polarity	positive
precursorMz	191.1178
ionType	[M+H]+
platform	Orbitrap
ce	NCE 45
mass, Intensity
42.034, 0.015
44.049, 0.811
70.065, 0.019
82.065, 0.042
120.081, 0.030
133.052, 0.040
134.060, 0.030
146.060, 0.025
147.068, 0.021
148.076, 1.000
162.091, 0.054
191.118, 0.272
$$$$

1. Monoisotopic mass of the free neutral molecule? 190.1106
2. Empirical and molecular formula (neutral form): C11H14N2O
3. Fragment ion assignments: 162.091 C10H12NO+; 148.076 C9H10NO+; 44.049 C2H6N+
4. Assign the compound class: Cytisine and derivatives
5. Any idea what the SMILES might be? O=c1cccc2n1CC1CNCC2C1
6. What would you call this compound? Cytisine
7. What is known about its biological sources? Laburnum anagyroides, Baptisia australis, among others
